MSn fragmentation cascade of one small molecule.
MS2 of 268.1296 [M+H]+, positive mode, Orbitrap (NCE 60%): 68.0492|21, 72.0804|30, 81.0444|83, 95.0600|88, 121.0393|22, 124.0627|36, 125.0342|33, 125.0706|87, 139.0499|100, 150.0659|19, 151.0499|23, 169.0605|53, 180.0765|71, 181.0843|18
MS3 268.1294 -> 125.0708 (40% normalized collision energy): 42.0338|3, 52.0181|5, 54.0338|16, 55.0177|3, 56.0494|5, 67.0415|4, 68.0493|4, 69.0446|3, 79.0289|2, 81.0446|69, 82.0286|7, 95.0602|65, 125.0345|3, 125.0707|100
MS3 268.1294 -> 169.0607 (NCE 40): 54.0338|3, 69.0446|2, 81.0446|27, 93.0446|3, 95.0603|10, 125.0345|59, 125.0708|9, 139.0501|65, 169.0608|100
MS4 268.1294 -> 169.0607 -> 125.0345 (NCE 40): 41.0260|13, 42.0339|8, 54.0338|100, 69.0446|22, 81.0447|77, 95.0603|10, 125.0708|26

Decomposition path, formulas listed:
C12H18N3O4+ -(C6H9NO3)-> C6H9N2O+
{"formula": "C12H17N3O4", "smiles": "CCCN(CC(=O)O)C(=O)c1cnc2n1CCOC2"}
